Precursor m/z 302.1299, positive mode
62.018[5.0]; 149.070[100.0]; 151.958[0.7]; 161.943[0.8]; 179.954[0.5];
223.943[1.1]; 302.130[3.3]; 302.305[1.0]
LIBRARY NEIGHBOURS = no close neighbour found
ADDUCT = [M+H]+
FORMULA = C16H16FN3O2
FRAGMENTS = 149.070 C8H9N2O+
SMILES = O=C(Cc1cccc(F)c1)NC1CCc2n[nH]c(=O)cc2C1
INSTRUMENT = Orbitrap ID-X
COLLISION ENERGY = 30% (normalized)
